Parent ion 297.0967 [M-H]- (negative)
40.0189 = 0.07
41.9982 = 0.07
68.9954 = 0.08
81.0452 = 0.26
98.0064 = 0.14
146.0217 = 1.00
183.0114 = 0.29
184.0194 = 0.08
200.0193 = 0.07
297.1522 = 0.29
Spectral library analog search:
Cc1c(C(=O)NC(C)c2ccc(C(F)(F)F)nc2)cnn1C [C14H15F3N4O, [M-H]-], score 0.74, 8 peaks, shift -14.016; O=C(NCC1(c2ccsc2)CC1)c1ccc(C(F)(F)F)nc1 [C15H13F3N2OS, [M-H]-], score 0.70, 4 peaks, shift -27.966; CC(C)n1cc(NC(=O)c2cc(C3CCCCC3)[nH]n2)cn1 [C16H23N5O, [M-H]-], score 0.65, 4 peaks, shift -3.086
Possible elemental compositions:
C13H13F3N4O (-0.6 ppm), C12H24Cl2N2S (+0.8 ppm), C11H18N6S2 (+1.8 ppm); 20 CHNOPSFCl formulas within 5 ppm
Which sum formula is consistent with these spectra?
C13H13F3N4O
MS2 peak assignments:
146.0217 C6H3F3N-; 81.0452 C4H5N2-; 68.9954 CF3-; 41.9982 CNO-; 40.0189 C2H2N-
Can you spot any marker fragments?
41.9982 = cyanate
Which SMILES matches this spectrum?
Cc1cc(C(=O)NC(C)c2ccc(C(F)(F)F)nc2)n[nH]1
Which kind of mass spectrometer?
Orbitrap ID-X
Which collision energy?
NCE 45%
